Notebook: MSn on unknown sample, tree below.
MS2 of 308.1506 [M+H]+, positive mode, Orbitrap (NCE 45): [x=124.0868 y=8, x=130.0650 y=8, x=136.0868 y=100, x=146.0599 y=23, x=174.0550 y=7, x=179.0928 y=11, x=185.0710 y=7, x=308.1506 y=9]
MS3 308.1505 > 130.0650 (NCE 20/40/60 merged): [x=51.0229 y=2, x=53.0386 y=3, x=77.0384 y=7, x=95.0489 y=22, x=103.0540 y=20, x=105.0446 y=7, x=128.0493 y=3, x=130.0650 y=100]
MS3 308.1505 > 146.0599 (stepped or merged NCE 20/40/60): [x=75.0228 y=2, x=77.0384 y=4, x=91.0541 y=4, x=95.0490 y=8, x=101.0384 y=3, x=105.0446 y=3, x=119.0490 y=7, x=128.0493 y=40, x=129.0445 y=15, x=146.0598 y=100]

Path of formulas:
C17H18N5O+ -(C8H10N4O)-> C9H8N+
{"formula": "C17H17N5O", "smiles": "O=C(NCc1nnc2n1CCCC2)c1ccc2ccccc2n1"}
